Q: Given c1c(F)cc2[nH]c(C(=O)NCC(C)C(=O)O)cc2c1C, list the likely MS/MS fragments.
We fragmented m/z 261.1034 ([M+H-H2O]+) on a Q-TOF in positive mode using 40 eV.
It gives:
(176.0513 100)
(148.0563 53)
(121.0454 40)
(162.0722 3)
